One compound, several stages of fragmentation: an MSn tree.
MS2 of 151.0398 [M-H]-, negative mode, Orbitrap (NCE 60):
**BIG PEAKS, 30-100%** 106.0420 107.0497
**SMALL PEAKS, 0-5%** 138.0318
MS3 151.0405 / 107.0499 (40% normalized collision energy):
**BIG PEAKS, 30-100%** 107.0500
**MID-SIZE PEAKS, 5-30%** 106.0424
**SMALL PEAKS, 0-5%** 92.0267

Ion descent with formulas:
C8H7O3-, minus CO2 gives C7H7O-
- From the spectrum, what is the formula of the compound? C8H8O3
- Structural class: Benzoic acids and derivatives
- Structural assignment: Cc1cccc(C(=O)O)c1O
- What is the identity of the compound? 3-Methylsalicylic acid
- Known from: Zanthoxylum zanthoxyloides, Zanthoxylum gilletii
